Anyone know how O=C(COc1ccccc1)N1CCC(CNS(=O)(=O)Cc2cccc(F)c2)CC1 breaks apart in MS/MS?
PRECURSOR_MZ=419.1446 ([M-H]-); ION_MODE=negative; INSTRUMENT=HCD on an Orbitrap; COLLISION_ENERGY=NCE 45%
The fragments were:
63.9618:44 64.9697:41 91.9805:26 93.0339:18 111.0920:17 175.0537:100 188.0179:7 285.1069:20
